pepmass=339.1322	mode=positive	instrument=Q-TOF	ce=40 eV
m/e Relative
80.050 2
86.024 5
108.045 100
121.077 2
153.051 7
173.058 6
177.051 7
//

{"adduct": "[M+H]+", "formula": "C17H17F3N2O2", "groups": "amide; alcohol; benzene ring; pyrrolidine; trifluoromethyl", "smiles": "Cc1[nH]ccc1C(=O)N1CC(O)CC1c1cccc(C(F)(F)F)c1"}
